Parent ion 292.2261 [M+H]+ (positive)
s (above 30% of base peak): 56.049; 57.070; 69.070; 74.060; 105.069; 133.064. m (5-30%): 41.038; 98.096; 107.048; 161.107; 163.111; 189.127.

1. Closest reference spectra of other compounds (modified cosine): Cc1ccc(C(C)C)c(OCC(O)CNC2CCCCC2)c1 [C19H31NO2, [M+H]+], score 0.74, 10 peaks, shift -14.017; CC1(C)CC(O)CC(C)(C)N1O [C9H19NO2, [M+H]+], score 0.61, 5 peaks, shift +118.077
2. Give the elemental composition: C18H29NO2
3. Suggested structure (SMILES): CC(C)(C)c1ccc(OCC(O)CNC2CCCC2)cc1
4. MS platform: Orbitrap ID-X
5. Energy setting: NCE 60
